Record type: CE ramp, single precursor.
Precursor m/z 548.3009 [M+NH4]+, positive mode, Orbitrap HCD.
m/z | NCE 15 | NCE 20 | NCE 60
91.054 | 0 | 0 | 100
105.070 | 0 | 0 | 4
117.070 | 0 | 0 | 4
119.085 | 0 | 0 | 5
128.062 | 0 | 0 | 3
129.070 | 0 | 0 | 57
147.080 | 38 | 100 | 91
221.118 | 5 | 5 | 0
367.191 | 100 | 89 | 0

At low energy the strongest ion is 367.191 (C23H27O4+), but at high energy 91.054 (C7H7+) outgrows it.
Fragments	367.191 C23H27O4+, 147.080 C10H11O+, 129.070 C10H9+, 91.054 C7H7+
Formula	C33H38O6
Class	Lipids and lipid-like molecules > Glycerolipids > Triradylcglycerols
Smiles	O=C(CCCc1ccccc1)OCC(COC(=O)CCCc1ccccc1)OC(=O)CCCc1ccccc1
Name	Glycerol phenylbutyrate
